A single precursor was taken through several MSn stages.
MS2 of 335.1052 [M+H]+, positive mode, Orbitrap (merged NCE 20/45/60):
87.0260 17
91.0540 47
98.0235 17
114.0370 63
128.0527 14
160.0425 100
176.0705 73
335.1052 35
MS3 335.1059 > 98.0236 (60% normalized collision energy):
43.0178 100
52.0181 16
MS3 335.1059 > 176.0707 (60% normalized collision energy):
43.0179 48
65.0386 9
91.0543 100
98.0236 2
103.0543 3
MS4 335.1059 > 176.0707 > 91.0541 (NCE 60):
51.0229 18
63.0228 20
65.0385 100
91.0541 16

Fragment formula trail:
C16H19N2O4S+ -(C12H15NO2S)-> C4H4NO2+
C16H19N2O4S+ -(C6H9NO2S)-> C10H10NO2+ -(C3H3NO2)-> C7H7+
{"formula": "C16H18N2O4S", "np_class": "Amino acids and Peptides; β-lactams; Penicillins", "smiles": "CC1(C)SC2C(NC(=O)Cc3ccccc3)C(=O)N2C1C(=O)O", "name": "penicillin g", "main_genus": "Penicillium"}
